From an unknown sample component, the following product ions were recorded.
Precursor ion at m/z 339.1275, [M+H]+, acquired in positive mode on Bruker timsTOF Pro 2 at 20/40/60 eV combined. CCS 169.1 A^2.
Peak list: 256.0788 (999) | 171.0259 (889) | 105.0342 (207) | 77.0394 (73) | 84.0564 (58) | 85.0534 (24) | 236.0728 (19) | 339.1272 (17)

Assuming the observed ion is [M+H]+, M is 339.1275 - 1.0073 = 338.1202 Da.
At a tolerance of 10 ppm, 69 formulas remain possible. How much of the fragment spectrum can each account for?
C12H17F3N4O4 +0.1 ppm, 100%
C18H18N4OS +0.3 ppm, 100%
C10H14N10O4 +0.8 ppm, 100%
C15H19FN4O2S -3.1 ppm, 100%
C15H16F2N4O3 +3.5 ppm, 100%
Candidates C15H16F2N4O3 and C10H14N10O4 share identical fragment coverage; final call C15H16F2N4O3 (+3.5 ppm, RDBE 9).
Proposed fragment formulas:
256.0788 C12H12F2NO3+, loss of C3H5N3
171.0259 C8H5F2O2+, loss of C7H12N4O
84.0564 C3H6N3+, loss of C12H11F2NO3
Fragment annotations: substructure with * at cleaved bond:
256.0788 *C1COCCN1Cc1cccc2c1OC(F)(F)O2
171.0259 *Cc1cccc2c1OC(F)(F)O2
84.0564 *c1ncnn1C
Our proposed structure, Cn1ncnc1C1COCCN1Cc1cccc2c1OC(F)(F)O2, matches the formula C15H16F2N4O3.
